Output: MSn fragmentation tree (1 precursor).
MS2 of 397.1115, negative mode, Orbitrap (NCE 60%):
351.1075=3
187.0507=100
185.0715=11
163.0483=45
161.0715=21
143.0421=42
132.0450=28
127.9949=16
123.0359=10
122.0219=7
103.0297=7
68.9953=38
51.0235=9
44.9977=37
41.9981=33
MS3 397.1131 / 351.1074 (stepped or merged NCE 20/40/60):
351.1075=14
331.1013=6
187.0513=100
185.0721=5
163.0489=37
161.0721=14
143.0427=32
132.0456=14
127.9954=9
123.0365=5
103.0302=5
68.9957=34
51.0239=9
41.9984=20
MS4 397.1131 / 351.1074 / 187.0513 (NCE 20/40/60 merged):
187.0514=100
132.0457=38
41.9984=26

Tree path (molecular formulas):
C17H16F3N4O4-, minus CH2O2 gives C16H14F3N4O2-, minus C6H7F3N2 gives C10H7N2O2-
1. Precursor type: [M+HCOO]-
2. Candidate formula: C16H15F3N4O2
3. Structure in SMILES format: Cc1nn(CC(F)(F)F)cc1C(=O)Nc1ccc2c(c1)C(=O)NCC2
